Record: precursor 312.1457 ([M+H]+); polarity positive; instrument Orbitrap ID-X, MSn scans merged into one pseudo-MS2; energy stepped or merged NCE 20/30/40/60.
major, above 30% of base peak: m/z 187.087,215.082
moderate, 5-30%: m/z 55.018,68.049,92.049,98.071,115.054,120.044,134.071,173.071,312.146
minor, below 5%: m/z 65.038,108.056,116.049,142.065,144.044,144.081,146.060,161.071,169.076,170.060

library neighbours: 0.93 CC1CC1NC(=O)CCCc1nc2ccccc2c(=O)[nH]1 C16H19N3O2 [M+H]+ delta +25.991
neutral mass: 311.1382
candidate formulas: C16H17N5O2 (+0.6 ppm), C8H18F5N5O2 (+1.1 ppm), C16H25NOS2 (+2.1 ppm); 14 CHNOPSFCl formulas within 5 ppm
formula: C16H17N5O2
precursor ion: C16H18N5O2+
smiles: Cn1cc(NC(=O)CCCc2nc(=O)c3ccccc3[nH]2)cn1
